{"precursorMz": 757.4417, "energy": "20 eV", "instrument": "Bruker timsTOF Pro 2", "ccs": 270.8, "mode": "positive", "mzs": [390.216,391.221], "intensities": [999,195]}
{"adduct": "[2M+Na]+", "neutral_mass": "367.2260", "formula": "C22H29N3O2", "fragments": "390.216 C22H29N3NaO2+"}
